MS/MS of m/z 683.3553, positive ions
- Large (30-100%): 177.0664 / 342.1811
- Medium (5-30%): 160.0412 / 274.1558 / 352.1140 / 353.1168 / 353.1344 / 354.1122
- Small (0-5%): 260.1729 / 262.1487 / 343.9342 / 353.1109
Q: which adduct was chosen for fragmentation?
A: [2M+H]+
Q: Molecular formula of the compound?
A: C19H23N3O3
Q: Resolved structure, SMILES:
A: NC(=O)NCc1ccc(C(=O)N(Cc2ccco2)C2CCCC2)cc1
Q: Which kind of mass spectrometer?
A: Bruker timsTOF Pro 2
Q: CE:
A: 40 eV
Q: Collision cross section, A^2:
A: 257.1
